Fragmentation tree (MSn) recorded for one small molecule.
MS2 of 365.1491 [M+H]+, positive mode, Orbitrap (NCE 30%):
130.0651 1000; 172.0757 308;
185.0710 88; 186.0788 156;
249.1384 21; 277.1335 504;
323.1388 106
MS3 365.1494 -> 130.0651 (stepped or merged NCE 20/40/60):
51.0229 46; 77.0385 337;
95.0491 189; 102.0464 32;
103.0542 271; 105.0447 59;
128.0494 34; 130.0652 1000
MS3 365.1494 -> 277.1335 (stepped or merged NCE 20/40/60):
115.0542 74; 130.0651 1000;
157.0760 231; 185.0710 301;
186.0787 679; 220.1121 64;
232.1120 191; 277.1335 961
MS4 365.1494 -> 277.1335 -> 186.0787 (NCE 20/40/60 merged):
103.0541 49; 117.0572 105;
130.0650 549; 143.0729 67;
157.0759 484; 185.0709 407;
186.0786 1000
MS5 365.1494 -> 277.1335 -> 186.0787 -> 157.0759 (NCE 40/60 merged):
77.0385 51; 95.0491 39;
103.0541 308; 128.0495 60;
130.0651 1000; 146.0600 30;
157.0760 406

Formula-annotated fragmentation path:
C21H21N2O4+ -(C12H13NO4)-> C9H8N+
C21H21N2O4+ -(C3H4O3)-> C18H17N2O+ -(C7H7)-> C11H10N2O+ -(CHO)-> C10H9N2+
Formula:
C21H20N2O4
Proposed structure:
CC(=O)c1cn(CC(=O)NC(Cc2ccccc2)C(=O)O)c2ccccc12
Identify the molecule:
EiM08-11072
